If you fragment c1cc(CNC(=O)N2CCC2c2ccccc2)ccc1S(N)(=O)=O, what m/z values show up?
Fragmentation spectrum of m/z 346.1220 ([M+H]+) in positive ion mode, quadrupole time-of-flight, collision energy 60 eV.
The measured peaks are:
up to 5%: m/z 95.0498; 104.0501 [C7H6N+]; 148.0412
5 to 30%: m/z 77.0391 [C6H5+]; 79.0548 [C6H7+]; 89.0392 [C7H5+]; 105.0585 [C7H7N+]; 116.0498 [C8H6N+]; 117.0452 [C7H5N2+]; 117.0579 [C8H7N+]; 186.0674
over 30%: m/z 91.0545 [C7H7+]; 106.0658 [C7H8N+]; 107.0497
Ion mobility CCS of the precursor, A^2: 182.4
